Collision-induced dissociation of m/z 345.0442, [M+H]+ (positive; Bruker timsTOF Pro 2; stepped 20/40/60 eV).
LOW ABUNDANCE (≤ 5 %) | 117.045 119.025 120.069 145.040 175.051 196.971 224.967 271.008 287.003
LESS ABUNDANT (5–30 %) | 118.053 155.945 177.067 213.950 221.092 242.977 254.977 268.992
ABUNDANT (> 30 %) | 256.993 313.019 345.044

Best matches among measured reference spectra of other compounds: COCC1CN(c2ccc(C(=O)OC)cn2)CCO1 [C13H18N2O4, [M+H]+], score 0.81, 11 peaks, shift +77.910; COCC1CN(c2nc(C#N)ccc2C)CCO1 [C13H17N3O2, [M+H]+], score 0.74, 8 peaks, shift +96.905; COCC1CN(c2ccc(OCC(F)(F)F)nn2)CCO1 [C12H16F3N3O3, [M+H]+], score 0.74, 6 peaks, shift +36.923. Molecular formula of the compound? C13H17BrN2O4. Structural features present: ester, methoxy, pyridine, morpholine, aryl bromide. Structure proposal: COCC1CN(c2nccc(C(=O)OC)c2Br)CCO1.
